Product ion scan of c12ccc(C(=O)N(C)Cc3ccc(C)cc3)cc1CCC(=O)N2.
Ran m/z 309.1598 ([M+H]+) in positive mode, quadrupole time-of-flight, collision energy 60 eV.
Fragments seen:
77.0393[32.3] / 79.0547[26.1] / 103.0546[26.8] / 105.0702[100.0] / 117.0578[2.2] / 118.0656[4.5]
146.0607[2.5] / 174.0555[3.2]
Collision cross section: 178.8
